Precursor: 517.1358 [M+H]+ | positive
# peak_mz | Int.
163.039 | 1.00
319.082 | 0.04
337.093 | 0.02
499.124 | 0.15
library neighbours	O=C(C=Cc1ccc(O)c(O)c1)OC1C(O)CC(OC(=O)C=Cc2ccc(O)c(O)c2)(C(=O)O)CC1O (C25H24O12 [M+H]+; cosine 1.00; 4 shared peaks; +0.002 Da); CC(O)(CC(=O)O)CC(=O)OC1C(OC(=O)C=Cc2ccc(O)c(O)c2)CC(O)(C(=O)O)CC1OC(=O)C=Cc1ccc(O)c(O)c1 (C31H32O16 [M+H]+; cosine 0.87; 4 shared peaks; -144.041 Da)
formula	C25H24O12
precursor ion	C25H25O12+
neutral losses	H2O (water) to 499.124
class	Organooxygen compounds / Alcohols and polyols
np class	Shikimates and Phenylpropanoids / Phenylpropanoids (C6-C3)
groups	carboxylic acid, ester, phenol, alcohol, benzene ring
smiles	O=C(C=Cc1ccc(O)c(O)c1)OC1CC(O)(C(=O)O)CC(OC(=O)C=Cc2ccc(O)c(O)c2)C1O
name	Dicaffeoylquinic acid
main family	Asteraceae
instrument	Orbitrap ID-X
collision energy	NCE 15%
